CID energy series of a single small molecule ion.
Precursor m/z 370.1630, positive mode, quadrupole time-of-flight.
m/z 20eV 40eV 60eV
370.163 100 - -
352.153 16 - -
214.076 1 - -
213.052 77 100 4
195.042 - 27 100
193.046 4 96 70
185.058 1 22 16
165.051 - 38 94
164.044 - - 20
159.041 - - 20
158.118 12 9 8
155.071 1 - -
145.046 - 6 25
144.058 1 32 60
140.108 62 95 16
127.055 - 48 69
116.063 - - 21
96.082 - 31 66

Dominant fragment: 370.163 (C19H23F3NO3+) at low energy, 195.042 (C11H6F3+) at high energy.
adduct: [M+H]+
fragments: 352.153 C19H21F3NO2+, 213.052 C11H8F3O+, 195.042 C11H6F3+, 193.046 C11H7F2O+, 185.058 C10H8F3+, 165.051 C10H7F2+, 159.041 C8H6F3+, 158.118 C8H16NO2+
formula: C19H22F3NO3
smiles: O=C(O)CCC1CCCN(C(=O)C2CC2c2ccc(C(F)(F)F)cc2)C1
